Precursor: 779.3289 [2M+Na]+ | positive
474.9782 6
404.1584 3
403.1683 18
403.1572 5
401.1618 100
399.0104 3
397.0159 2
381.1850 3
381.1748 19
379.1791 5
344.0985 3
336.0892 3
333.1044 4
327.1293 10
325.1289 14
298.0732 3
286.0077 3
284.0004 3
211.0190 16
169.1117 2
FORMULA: C20H27ClN2O3
GROUPS: amide, benzene ring, pyrrolidine, aryl chloride
SMILES: CCN(C(=O)c1ccc(Cl)cc1)C1CCN(C(=O)C(C)OCC2CC2)C1
INSTRUMENT: Bruker timsTOF Pro 2
COLLISION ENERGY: 20/40/60 eV combined
CCS: 259.0
